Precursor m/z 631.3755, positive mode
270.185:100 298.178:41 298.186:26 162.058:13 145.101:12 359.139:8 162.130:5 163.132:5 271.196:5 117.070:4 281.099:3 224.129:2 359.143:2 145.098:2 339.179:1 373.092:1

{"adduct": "[2M+H]+", "formula": "C19H25NO3", "precursor_ion": "C38H51N2O6+", "rdbe": "8", "smiles": "C1C(Cc2ccccc2)CCN1C(=O)C1CCC(C(=O)O)CC1", "name": "(1r,4r)-4-(3-benzylpyrrolidine-1-carbonyl)cyclohexane-1-carboxylic acid", "instrument": "Bruker timsTOF Pro 2", "collision_energy": "60 eV", "ccs": "250.0"}
